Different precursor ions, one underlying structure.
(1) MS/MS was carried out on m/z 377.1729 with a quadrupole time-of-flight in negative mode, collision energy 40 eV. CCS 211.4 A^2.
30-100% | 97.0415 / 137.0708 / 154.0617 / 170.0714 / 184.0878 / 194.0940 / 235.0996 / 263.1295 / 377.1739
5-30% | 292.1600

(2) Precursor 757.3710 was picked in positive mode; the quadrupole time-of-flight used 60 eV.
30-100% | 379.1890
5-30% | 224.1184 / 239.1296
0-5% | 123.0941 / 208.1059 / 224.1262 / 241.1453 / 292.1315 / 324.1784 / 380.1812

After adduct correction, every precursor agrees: 378.1802 from 377.1729 as [M-H]-, 378.1819 from 757.3710 as [2M+H]+.
Formula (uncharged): C20H22N6O2
Fragment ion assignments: from the [M-H]- precursor, 97.0415 C4H5N2O-
Annotated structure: Cn1c(N2CCC(Nc3ccc(-c4ccncc4)cn3)C2)cc(=O)n(C)c1=O
Compound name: 6-[(3S)-3-({[3,4'-bipyridin]-6-yl}amino)pyrrolidin-1-yl]-1,3-dimethyl-1,2,3,4-tetrahydropyrimidine-2,4-dione
